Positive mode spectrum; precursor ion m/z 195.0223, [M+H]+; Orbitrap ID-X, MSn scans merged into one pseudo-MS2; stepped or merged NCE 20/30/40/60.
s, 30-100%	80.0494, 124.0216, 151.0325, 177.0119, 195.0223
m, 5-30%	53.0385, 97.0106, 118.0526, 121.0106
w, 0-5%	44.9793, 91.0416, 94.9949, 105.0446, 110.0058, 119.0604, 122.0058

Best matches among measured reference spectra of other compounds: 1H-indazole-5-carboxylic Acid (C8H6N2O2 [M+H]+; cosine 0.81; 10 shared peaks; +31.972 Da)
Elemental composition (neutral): C8H6N2O2S
What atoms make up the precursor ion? C8H7N2O2S+
Major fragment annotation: 177.0119 C8H5N2OS+; 151.0325 C7H7N2S+; 94.9949 C5H3S+
What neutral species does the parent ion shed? H2O (water) to 177.0119; CO2 (carbon dioxide) to 151.0325
Annotation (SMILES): O=C(O)c1ccc(-c2ccn[nH]2)s1
